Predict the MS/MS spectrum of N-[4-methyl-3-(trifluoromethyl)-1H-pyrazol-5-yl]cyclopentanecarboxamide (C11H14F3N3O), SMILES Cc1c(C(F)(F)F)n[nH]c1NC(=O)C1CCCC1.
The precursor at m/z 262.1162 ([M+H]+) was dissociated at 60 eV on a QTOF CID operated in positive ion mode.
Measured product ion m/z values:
peaks = [(75.0051, 2), (79.0299, 11), (96.0566, 15), (98.0406, 5), (99.0356, 5), (104.0308, 7), (106.0403, 8), (119.0428, 3), (126.0468, 5), (129.0260, 4), (146.0535, 100), (166.0597, 7)]
Collision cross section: 156.1
